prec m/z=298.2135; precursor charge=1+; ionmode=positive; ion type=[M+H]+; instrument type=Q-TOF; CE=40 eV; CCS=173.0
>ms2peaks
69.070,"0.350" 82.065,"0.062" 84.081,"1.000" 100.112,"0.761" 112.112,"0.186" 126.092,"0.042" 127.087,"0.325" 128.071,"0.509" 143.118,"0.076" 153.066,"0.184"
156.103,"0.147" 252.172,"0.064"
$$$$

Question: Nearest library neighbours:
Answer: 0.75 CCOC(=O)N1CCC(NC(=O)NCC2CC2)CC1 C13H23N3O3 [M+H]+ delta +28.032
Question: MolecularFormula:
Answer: C15H27N3O3
Question: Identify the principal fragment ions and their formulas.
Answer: 128.071 C6H10NO2+; 127.087 C6H11N2O+; 100.112 C6H14N+; 84.081 C5H10N+; 69.070 C5H9+
Question: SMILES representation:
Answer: CCOC(=O)N1CCC(NC(=O)N(C)CC2CCC2)CC1
